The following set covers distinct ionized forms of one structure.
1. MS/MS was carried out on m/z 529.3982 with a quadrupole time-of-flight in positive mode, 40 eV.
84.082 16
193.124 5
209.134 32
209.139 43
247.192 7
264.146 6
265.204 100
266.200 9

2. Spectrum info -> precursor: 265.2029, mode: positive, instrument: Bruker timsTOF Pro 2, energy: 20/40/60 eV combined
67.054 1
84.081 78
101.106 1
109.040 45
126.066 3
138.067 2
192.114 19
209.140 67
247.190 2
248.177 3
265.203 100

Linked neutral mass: 264.1955 from 529.3982 as [2M+H]+, 264.1956 from 265.2029 as [M+H]+
FORMULA: C14H24N4O
FRAGMENTS: from the [2M+H]+ precursor, 265.204 C14H25N4O+; 247.192 C14H23N4+; 209.139 C10H17N4O+; 84.082 C5H10N+
SMILES: Cc1cc(C(=O)N2CCCC(N)C2)nn1C(C)(C)C
NAME: 1-(1-tert-butyl-5-methyl-1H-pyrazole-3-carbonyl)piperidin-3-amine
